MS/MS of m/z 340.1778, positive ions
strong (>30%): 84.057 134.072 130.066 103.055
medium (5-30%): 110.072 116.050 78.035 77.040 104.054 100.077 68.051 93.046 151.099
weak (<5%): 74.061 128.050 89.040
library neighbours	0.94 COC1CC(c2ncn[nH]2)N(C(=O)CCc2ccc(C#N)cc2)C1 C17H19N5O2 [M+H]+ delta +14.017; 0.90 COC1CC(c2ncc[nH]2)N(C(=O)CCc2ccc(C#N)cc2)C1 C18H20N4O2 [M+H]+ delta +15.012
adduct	[M+H]+
neutral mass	339.1695
candidate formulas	C15H22FN5O3 (-0.4 ppm), C18H21N5O2 (+2.9 ppm), C13H21F4N5O (+6.8 ppm); 32 CHNOPSFCl formulas within 10 ppm
formula	C18H21N5O2
fragments	134.072 C7H8N3+; 130.066 C9H8N+; 116.050 C8H6N+; 110.072 C5H8N3+; 103.055 C8H7+; 84.057 C3H6N3+; 78.035 C5H4N+; 77.040 C6H5+
smiles	COC1CC(c2nc(C)n[nH]2)N(C(=O)CCc2ccc(C#N)cc2)C1
name	4-{3-[(2S,4R)-4-methoxy-2-(3-methyl-1H-1,2,4-triazol-5-yl)pyrrolidin-1-yl]-3-oxopropyl}benzonitrile
instrument	Bruker timsTOF Pro 2
collision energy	60 eV
ccs	174.8
